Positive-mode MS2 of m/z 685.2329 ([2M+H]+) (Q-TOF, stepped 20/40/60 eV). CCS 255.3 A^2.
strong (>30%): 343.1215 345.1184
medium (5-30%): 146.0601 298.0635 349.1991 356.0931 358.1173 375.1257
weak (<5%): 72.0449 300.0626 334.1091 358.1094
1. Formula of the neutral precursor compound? C19H19ClN2O2
2. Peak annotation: 343.1215 C19H20ClN2O2+; 298.0635 C17H13ClNO2+; 146.0601 C9H8NO+
3. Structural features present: amide, benzene ring, aryl chloride
4. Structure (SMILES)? CN(C)C(=O)c1ccc2c(c1)CCN2C(=O)Cc1ccc(Cl)cc1
